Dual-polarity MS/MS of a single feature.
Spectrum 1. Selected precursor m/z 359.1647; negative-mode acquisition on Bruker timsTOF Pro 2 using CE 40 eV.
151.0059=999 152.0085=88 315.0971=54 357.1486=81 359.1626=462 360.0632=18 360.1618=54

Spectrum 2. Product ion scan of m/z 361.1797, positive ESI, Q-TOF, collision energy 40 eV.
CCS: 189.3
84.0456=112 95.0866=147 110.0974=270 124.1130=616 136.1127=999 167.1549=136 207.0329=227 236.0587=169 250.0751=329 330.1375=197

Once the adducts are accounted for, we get 360.1720 from 359.1647 as [M-H]-, 360.1724 from 361.1797 as [M+H]+.
Q: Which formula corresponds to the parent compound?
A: C19H25ClN4O
Q: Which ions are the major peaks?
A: from the [M-H]- precursor, 315.0971 C16H16ClN4O-, 151.0059 C7H4ClN2-
Q: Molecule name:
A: N-(3-chloro-4-cyanophenyl)-3-{1-methyl-1,8-diazaspiro[4.5]decan-8-yl}propanamide
Q: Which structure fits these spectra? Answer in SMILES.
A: CN1CCCC12CCN(CCC(=O)Nc1ccc(C#N)c(Cl)c1)CC2
